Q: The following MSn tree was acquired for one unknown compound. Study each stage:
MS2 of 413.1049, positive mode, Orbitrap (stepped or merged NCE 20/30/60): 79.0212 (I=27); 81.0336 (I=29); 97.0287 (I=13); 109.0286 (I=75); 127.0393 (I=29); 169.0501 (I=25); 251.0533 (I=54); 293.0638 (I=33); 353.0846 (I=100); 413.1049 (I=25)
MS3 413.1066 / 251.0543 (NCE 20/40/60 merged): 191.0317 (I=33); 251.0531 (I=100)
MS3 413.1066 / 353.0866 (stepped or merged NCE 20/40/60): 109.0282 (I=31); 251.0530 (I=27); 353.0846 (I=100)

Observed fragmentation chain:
C16H22NaO11+, minus C4H11NaO5 gives C12H11O6+
C16H22NaO11+, minus H5NaO2 gives C16H17O9+
1. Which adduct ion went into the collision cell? [M+Na]+
2. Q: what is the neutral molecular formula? C16H22O11
3. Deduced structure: CC(=O)OCC1OC(OC(C)=O)C(OC(C)=O)C(OC(C)=O)C1OC(C)=O
4. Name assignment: beta-D-Glucose pentaacetate
